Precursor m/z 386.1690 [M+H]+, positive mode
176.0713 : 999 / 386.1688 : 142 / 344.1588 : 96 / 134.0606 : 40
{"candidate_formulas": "C18H22F3N3O3 (+1.0 ppm), C16H27N5O2S2 (+2.9 ppm), C13H23ClF3N7O (+3.3 ppm), C27H19N3 (+9.9 ppm); 86 CHNOPSFCl formulas within 10 ppm", "formula": "C18H22F3N3O3", "fragments": "344.1588 C16H21F3N3O2+, 134.0606 C8H8NO+", "neutral_losses": "C2H2O (ketene) to 344.1588", "groups": "amide; benzene ring; piperidine; trifluoromethyl", "smiles": "CC(=O)Nc1cc(C(=O)NCC2CCN(C(=O)C(F)(F)F)CC2)ccc1C", "instrument": "Bruker timsTOF Pro 2", "collision_energy": "20 eV", "ccs": "178.1"}
